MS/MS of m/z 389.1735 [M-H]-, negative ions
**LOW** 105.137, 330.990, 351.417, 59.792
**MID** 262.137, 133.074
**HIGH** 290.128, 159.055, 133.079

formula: C21H22N6O2
fragments: 290.128 C18H16N3O-; 159.055 C9H7N2O-
smiles: CCNC(=O)N1CCc2ccc(NC(=O)c3cn(-c4cccc(C)c4)nn3)cc21
instrument: Bruker timsTOF Pro 2
collision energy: stepped 20/40/60 eV
ccs: 223.4
